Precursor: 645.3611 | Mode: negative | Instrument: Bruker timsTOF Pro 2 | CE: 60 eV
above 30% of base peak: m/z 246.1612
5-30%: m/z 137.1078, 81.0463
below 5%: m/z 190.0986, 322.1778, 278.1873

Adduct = [2M-H]-
Formula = C16H25N3O4
Fragments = 246.1612 C14H20N3O-; 190.0986 C10H12N3O-; 137.1078 C8H13N2-; 81.0463 C4H5N2-
Smiles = COC1CC(CC(=O)O)N(C(=O)c2cnn(CC(C)C)c2C)C1
Name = 2-{4-methoxy-1-[5-methyl-1-(2-methylpropyl)-1H-pyrazole-4-carbonyl]pyrrolidin-2-yl}acetic acid
